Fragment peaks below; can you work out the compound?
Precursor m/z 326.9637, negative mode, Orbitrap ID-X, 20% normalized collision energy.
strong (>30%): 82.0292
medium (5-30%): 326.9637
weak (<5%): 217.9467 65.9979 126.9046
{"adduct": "[M-H]-", "formula": "C11H9IN2O2", "groups": "amide, benzene ring", "smiles": "Cc1oncc1C(=O)Nc1ccc(I)cc1"}
